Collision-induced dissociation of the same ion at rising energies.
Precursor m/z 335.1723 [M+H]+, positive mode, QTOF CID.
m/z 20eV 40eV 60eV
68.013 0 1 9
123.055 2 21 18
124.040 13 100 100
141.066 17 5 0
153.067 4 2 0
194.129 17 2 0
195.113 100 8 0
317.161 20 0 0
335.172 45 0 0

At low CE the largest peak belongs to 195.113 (C10H15N2O2+); by high CE, 124.040 (C6H6NO2+) is largest.
From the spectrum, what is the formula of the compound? C16H22N4O4. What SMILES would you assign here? CCc1ocnc1C(=O)NCC(CC)NC(=O)c1ncoc1CC. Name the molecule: 5-ethyl-N-{1-[(5-ethyl-1,3-oxazol-4-yl)formamido]butan-2-yl}-1,3-oxazole-4-carboxamide.
